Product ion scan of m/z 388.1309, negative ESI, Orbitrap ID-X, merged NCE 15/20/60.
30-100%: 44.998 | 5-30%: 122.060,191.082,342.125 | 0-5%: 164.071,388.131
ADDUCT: [M+HCOO]-
FORMULA: C18H18FN3O3
FRAGMENTS: 342.125 C18H17FN3O3-, 191.082 C10H11N2O2-, 122.060 C7H8NO-
RDBE: 11
SMILES: Cc1noc(C)c1-c1ccc(CNC(=O)NCc2ccc(F)cc2)o1
